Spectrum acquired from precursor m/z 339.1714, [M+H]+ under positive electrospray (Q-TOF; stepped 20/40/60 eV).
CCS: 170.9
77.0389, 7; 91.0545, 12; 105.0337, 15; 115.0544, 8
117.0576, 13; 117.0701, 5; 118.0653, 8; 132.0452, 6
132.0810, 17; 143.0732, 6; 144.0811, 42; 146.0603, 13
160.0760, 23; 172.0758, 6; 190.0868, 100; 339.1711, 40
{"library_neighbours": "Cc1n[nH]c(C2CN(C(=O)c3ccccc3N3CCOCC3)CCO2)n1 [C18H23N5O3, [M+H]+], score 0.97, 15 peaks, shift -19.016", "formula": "C20H22N2O3", "rdbe": "11", "smiles": "O=C(c1ccccc1N1CCOCC1)N1CCOc2ccccc2C1"}
